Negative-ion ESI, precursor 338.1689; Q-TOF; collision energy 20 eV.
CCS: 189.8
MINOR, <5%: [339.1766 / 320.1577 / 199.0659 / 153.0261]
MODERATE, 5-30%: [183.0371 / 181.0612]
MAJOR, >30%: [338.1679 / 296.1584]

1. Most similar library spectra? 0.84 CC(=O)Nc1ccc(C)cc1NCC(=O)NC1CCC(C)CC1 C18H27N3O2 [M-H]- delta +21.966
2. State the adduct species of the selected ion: [M-H]-
3. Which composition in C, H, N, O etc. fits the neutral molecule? C17H23F2N3O2
4. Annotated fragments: 296.1584 C15H20F2N3O-; 183.0371 C8H5F2N2O-; 153.0261 C7H3F2N2-
5. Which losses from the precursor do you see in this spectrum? C2H2O (ketene) to 296.1584
6. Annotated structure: CC(=O)Nc1cc(F)c(F)cc1NCC(=O)NC1CCC(C)CC1
